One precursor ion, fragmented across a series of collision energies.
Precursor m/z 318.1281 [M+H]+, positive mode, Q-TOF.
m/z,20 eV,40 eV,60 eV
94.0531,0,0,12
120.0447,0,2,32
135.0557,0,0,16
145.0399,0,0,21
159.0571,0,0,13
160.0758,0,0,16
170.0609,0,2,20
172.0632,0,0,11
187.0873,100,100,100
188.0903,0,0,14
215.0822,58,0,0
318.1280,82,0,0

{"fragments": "215.0822 C12H11N2O2+, 187.0873 C11H11N2O+, 172.0632 C10H8N2O+, 170.0609 C11H8NO+, 160.0758 C10H10NO+, 159.0571 C6H11N2OS+, 145.0399 C8H5N2O+, 135.0557 C7H7N2O+", "formula": "C16H19N3O2S", "smiles": "O=C(C1CCCN1c1nc2ccccc2o1)N1CCSCC1"}
